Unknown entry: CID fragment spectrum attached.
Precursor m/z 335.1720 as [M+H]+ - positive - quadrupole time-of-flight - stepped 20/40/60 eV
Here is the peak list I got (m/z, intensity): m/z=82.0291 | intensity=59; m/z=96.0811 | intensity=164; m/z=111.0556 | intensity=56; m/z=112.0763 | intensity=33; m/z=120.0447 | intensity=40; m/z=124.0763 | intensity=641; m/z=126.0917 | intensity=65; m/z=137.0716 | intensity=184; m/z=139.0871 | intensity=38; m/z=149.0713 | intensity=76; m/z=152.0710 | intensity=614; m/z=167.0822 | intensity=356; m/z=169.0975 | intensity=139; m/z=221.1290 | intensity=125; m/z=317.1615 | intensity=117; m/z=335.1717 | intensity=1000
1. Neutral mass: 334.1641
2. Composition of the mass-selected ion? C16H23N4O4+
3. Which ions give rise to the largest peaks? 317.1615 C16H21N4O3+; 221.1290 C12H17N2O2+; 169.0975 C8H13N2O2+; 167.0822 C8H11N2O2+; 152.0710 C8H10NO2+; 137.0716 C7H9N2O+; 124.0763 C7H10NO+; 96.0811 C6H10N+
4. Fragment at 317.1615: C16H21N4O3+
5. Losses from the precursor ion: H2O (water) to 317.1615
6. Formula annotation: C16H22N4O4
7. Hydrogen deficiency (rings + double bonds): 8
8. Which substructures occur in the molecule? amide; pyrazole
9. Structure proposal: Cc1nc(C(C)C)oc1C(=O)NC1COCC1Oc1cnn(C)c1
